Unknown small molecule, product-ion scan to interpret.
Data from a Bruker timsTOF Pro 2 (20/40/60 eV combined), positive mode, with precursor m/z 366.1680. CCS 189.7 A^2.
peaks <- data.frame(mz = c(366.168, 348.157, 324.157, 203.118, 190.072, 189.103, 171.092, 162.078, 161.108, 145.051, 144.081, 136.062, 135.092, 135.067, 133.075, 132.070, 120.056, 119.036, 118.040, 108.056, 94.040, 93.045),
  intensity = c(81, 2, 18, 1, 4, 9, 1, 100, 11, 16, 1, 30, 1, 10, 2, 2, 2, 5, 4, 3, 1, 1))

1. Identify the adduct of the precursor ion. [M+H]+
2. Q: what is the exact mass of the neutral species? 365.1600
3. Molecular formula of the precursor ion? C18H20N7O2+
4. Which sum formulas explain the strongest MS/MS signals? 324.157 C16H18N7O+, 162.078 C7H8N5+, 136.062 C5H6N5+
5. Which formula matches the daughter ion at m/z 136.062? C5H6N5+
6. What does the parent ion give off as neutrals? C2H2O (ketene) to 324.157
7. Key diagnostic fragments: 136.062 = protonated adenine
8. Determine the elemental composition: C18H19N7O2
9. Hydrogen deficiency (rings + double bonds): 13
10. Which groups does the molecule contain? amide, aniline nitrogen, benzene ring, imidazole, pyrimidine
11. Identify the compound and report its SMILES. CC(=O)N1CCc2c(NC(=O)C(C)n3cnc4c(N)ncnc43)cccc21
12. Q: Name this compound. N-(1-acetyl-2,3-dihydro-1H-indol-4-yl)-2-(6-amino-9H-purin-9-yl)propanamide
